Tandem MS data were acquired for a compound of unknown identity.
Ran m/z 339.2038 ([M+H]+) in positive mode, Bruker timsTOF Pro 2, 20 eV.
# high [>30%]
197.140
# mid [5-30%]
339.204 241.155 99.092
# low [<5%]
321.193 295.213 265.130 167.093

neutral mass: 338.1954
precursor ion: C16H27N4O4+
fragments: 241.155 C12H21N2O3+; 197.140 C9H17N4O+; 99.092 C5H11N2+
formula: C16H26N4O4
rdbe: 6
groups: carboxylic acid, amide, tertiary amine, piperazine
smiles: CCc1nc(CN2CCN(C(=O)C(C(=O)O)C(C)(C)C)CC2)no1
